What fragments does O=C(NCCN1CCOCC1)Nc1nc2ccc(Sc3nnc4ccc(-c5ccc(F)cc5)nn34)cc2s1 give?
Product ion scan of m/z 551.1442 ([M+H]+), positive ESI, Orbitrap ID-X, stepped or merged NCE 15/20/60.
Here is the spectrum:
over 30%: 114.091 [C6H12NO+]; 131.118 [C6H15N2O+]; 157.097 [C7H13N2O2+]; 180.989 [C7H5N2S2+]; 395.055 [C18H12FN6S2+]
5 to 30%: 68.979; 70.065 [C4H8N+]; 84.081 [C5H10N+]; 113.071 [C5H9N2O+]; 150.025; 173.051; 181.997; 206.969 [C8H3N2OS2+]; 421.034 [C19H10FN6OS2+]; 551.143 [C25H24FN8O2S2+]
up to 5%: 95.990
